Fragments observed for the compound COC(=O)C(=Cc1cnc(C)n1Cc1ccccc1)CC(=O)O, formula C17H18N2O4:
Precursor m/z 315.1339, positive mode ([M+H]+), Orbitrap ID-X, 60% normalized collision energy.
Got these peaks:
91.0538 | 100% (C7H7+),
179.0815 | 6% (C9H11N2O2+),
106.0284 | 5%,
65.0382 | 3%,
138.0547 | 3%
